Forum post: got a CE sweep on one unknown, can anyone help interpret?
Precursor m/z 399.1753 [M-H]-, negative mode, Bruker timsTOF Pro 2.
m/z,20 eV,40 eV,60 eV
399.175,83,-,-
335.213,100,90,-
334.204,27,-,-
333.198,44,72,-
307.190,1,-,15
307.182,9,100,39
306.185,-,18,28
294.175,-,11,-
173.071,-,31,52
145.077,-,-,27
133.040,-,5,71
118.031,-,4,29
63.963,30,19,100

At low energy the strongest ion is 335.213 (C22H27N2O-), but at high energy 63.963 (O2S-) outgrows it.
Formula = C22H28N2O3S
Smiles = CC(C)c1ccc(C(=O)Nc2ccc(N3CCCS3(=O)=O)cc2)c(C(C)C)c1
